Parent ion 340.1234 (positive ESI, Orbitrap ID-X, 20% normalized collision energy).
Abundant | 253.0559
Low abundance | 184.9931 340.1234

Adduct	[M+H]+
Candidate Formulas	C11H16F3N5O4 (+2.0 ppm), C15H24Cl2FNO2 (-2.0 ppm), C16H22ClN3OS (-3.2 ppm), C16H19ClFN3O2 (+3.4 ppm), C13H25NO5S2 (-3.8 ppm); 30 CHNOPSFCl formulas within 5 ppm
Formula	C16H22ClN3OS
Fragments	253.0559 C12H14ClN2S+
Smiles	CC(C)C(=O)NC(=S)Nc1cccc(Cl)c1N1CCCCC1
